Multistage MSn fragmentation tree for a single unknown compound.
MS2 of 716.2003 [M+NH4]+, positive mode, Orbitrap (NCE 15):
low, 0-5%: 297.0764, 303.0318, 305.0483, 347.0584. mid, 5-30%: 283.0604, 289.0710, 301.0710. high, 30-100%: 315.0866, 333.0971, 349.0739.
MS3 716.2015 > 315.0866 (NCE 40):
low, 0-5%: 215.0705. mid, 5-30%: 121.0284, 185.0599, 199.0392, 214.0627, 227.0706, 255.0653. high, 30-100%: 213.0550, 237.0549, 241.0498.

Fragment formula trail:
C34H38NO14S+ -(C17H23NO8S)-> C17H15O6+
Formula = C34H34O14S
Class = Naphthopyranones
Smiles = C12(O)C(=O)c3c(O)cccc3C(=O)C1(SC13CC(CC(=O)OC)OC(C)C1(O)C(=O)c1c(O)cccc1C3=O)CC(CC(=O)OC)OC2C
Name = (-)-BE-52440A
